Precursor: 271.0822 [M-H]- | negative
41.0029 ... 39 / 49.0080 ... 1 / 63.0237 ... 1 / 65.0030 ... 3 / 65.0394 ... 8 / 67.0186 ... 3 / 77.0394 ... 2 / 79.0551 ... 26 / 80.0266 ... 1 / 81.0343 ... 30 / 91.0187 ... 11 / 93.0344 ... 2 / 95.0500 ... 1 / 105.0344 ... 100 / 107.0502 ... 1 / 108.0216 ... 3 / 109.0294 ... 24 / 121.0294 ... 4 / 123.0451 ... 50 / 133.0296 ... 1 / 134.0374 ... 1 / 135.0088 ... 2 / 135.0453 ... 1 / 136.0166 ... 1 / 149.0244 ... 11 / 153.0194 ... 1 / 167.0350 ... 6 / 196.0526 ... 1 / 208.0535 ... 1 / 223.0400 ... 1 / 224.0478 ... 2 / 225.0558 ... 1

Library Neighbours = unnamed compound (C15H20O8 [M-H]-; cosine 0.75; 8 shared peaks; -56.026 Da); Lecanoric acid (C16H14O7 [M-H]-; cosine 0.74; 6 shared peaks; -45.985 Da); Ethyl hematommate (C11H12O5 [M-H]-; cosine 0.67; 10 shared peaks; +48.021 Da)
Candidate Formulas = C12H16O7 (-0.5 ppm), C8H13ClN8O (-2.2 ppm), C7H17ClN4O5 (+2.7 ppm); 16 CHNOPSFCl formulas within 5 ppm
Formula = C12H16O7
Fragments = 149.0244 C8H5O3-, 123.0451 C7H7O2-, 109.0294 C6H5O2-, 105.0344 C7H5O-, 91.0187 C6H3O-, 81.0343 C5H5O-, 79.0551 C6H7-, 41.0029 C2HO-
Instrument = Orbitrap ID-X
Collision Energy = 60% (normalized)
